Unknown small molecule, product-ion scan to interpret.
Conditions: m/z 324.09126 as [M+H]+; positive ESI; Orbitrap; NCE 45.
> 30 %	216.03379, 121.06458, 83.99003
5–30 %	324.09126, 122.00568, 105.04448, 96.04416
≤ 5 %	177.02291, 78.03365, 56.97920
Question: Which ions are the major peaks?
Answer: 216.03379 C9H6N5S+; 121.06458 C8H9O+; 78.03365 C5H4N+
Question: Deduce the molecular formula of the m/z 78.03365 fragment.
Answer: C5H4N+
Question: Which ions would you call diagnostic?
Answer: 121.06458 = methoxybenzyl
Question: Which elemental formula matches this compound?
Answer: C16H13N5OS
Question: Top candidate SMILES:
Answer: COc1ccc(Cc2nnc3sc(-c4ccccn4)nn23)cc1
